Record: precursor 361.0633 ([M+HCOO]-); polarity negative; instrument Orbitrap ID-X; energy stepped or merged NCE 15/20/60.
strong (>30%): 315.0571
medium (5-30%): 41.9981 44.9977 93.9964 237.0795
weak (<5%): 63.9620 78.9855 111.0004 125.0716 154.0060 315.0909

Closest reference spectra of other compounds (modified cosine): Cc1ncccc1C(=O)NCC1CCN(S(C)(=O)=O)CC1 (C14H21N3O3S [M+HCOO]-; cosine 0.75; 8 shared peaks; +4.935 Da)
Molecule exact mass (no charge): 316.0648
Predicted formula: C13H17ClN2O3S
Can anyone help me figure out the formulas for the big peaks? 315.0571 C13H16ClN2O3S-, 237.0795 C12H14ClN2O-, 125.0716 C6H9N2O-, 93.9964 CH4NO2S-, 41.9981 CNO-
Structure, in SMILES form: CS(=O)(=O)N1CCCC(NC(=O)c2cccc(Cl)c2)C1
